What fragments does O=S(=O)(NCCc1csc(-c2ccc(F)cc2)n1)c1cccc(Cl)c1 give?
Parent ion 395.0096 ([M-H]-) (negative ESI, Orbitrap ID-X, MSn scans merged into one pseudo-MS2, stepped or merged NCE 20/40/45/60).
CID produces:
strong (over 30%)	189.973, 395.009
medium (5 to 30%)	61.971, 70.996, 77.965, 111.001, 126.011, 174.962
